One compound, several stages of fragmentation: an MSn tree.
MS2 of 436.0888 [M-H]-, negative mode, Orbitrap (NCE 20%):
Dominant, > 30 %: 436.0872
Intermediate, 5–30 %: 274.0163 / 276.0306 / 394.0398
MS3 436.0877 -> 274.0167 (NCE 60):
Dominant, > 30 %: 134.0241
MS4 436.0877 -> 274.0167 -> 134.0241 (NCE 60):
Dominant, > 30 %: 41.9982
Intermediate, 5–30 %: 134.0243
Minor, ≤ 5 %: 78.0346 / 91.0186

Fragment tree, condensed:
C20H22NO6S2- -(C7H14O2S)-> C13H8NO4S- -(C6H4O2S)-> C7H4NO2-
1. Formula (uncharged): C20H23NO6S2
2. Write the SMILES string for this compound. CC(C)Oc1ccccc1NC(=O)c1ccc(S(=O)(=O)C2CCS(=O)(=O)C2)cc1
